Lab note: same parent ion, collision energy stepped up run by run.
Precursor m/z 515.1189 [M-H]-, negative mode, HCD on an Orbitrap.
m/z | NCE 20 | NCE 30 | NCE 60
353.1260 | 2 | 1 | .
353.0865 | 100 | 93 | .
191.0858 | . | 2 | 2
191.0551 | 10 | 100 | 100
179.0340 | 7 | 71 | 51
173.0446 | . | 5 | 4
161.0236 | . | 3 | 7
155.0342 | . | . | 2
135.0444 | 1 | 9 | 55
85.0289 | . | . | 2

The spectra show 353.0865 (C16H17O9-) as the strongest signal at low energy, with 191.0551 (C7H11O6-) taking its place at high energy.
{"fragments": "353.0865 C16H17O9-; 191.0551 C7H11O6-; 179.0340 C9H7O4-; 135.0444 C8H7O2-", "formula": "C25H24O12", "class": "Organooxygen compounds / Alcohols and polyols", "smiles": "O=C(C=Cc1ccc(O)c(O)c1)OC1CC(O)(C(=O)O)CC(OC(=O)C=Cc2ccc(O)c(O)c2)C1O", "name": "Dicaffeoylquinic acid", "main_family": "Asteraceae"}
